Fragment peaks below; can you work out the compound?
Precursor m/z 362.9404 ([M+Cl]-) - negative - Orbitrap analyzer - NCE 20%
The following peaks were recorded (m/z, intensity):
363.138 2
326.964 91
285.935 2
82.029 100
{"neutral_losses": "ClH (hydrogen chloride) to 326.964", "formula": "C11H9IN2O2", "smiles": "Cc1oncc1C(=O)Nc1ccc(I)cc1"}
